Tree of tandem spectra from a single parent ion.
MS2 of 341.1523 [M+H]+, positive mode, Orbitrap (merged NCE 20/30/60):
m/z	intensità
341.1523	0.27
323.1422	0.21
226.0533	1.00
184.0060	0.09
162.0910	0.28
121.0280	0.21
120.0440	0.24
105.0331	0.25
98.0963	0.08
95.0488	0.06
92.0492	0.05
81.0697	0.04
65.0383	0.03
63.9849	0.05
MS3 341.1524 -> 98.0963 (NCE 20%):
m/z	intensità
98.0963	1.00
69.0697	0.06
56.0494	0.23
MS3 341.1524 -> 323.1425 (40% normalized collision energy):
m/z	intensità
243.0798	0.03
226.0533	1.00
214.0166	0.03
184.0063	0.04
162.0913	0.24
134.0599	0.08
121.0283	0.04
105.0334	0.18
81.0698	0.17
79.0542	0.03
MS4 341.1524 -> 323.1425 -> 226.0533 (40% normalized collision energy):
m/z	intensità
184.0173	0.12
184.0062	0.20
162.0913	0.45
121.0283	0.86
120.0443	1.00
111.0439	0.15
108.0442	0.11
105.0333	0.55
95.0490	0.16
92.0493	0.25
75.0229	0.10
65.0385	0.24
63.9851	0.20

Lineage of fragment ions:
C16H25N2O4S+ -(C10H13NO4S)-> C6H12N+
C16H25N2O4S+ -(H2O)-> C16H23N2O3S+ -(C6H11N)-> C10H12NO3S+
formula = C16H24N2O4S
smiles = CC(C)NS(=O)(=O)c1ccc(C(=O)N2CCC(C)C(O)C2)cc1
